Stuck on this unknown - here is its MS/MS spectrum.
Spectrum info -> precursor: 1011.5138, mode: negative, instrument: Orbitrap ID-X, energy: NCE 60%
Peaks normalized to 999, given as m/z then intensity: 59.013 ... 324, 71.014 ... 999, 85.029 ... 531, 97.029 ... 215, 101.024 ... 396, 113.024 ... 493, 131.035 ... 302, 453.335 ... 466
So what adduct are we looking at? [M-H]-
Molecular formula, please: C51H80O20
Proposed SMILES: C=C1CCC2(C(=O)O)CCC3(C)C(=CCC4C5(C)CCC(OC6OC(COC7OCC(O)C(OC8OCC(O)C(O)C8O)C7O)C(OC7OCC(O)C(O)C7O)C(O)C6O)C(C)(C)C5CCC43C)C2C1C
